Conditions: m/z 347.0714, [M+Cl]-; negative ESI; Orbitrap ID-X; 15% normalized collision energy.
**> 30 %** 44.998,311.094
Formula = C16H13FN4O2
Fragments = 311.094 C16H12FN4O2-
Smiles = CC(C(=O)Nc1ccc(F)cc1)n1nnc2ccccc2c1=O
